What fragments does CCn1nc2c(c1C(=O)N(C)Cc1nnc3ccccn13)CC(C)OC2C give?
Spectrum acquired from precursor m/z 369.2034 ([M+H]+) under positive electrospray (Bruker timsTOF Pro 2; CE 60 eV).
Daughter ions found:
+++ (>30%) at m/z 78.034 [C5H4N+]	132.056 [C7H6N3+]	135.056 [C7H7N2O+]	163.087 [C9H11N2O+].
++ (5-30%) at m/z 67.018	77.039	80.049	106.065 [C7H8N+]	118.053 [C7H6N2+]	120.056 [C6H6N3+]	133.076 [C8H9N2+]	161.071 [C9H9N2O+].
